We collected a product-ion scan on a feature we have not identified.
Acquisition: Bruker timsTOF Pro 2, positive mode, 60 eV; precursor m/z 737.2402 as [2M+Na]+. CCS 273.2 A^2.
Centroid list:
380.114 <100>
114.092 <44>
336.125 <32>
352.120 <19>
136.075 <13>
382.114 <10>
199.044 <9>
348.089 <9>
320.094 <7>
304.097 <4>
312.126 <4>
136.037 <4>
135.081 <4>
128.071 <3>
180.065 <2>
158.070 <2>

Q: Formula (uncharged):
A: C16H23NO6S
Q: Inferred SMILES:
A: COCC1(C(=O)O)CCCN1S(=O)(=O)c1ccc(OC)c(C)c1C
